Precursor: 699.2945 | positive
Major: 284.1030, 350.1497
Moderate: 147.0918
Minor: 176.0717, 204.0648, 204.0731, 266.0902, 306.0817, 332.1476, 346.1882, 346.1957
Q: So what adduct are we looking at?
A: [2M+H]+
Q: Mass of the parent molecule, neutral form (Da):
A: 349.1426
Q: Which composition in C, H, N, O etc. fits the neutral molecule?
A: C20H19N3O3
Q: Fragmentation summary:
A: 350.1497 C20H20N3O3+; 284.1030 C15H14N3O3+; 147.0918 C9H11N2+
Q: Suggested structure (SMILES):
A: Cc1cc2cc(NC(=O)CN3C(=O)C4C5C=CC(C5)C4C3=O)ccc2[nH]1
Q: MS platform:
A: Bruker timsTOF Pro 2
Q: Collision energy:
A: 40 eV
Q: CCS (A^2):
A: 266.2
